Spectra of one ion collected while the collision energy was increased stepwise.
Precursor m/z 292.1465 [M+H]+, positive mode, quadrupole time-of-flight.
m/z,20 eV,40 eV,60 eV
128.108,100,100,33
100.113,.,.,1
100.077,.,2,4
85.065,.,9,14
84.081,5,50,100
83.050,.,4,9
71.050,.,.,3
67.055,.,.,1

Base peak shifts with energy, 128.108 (C7H14NO+) first, then 84.081 (C5H10N+) at the top of the ramp.
fragments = 128.108 C7H14NO+; 85.065 C5H9O+; 84.081 C5H10N+
formula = C15H18FN3O2
smiles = CN(Cc1nc(-c2ccccc2F)no1)CC1CCCO1
name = {[3-(2-fluorophenyl)-1,2,4-oxadiazol-5-yl]methyl}(methyl){[(2S)-oxolan-2-yl]methyl}amine
